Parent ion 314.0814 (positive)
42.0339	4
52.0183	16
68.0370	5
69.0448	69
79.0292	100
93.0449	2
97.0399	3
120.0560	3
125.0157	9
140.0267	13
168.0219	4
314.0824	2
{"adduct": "[M+H]+", "candidate_formulas": "C15H14F3NOS (-2.2 ppm), C15H12ClN5O (+3.5 ppm), C14H12N5O2P (+4.0 ppm); 31 CHNOPSFCl formulas within 5 ppm", "formula": "C15H12ClN5O", "groups": "amide; benzene ring; imidazole; aryl chloride", "smiles": "Cc1c(Cl)cccc1NC(=O)c1ccc(-n2ccnc2)nn1", "name": "N-(3-chloro-2-methylphenyl)-6-(1H-imidazol-1-yl)pyridazine-3-carboxamide", "instrument": "Orbitrap ID-X", "collision_energy": "NCE 60"}
